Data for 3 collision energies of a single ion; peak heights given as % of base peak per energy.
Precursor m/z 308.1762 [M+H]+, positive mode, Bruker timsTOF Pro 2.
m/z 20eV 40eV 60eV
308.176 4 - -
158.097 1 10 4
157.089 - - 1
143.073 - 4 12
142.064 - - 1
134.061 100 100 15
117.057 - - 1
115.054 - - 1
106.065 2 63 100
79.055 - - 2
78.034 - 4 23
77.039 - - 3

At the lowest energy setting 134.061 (C8H8NO+) is the base peak; at the highest, 106.065 (C7H8N+) is.
FRAGMENTS	158.097 C11H12N+; 143.073 C10H9N+; 134.061 C8H8NO+; 106.065 C7H8N+; 78.034 C5H4N+
FORMULA	C19H21N3O
SMILES	Cc1cccc2c(CCNC(=O)CCc3ccccn3)c[nH]c12
NAME	N-[2-(7-methyl-1H-indol-3-yl)ethyl]-3-(pyridin-2-yl)propanamide
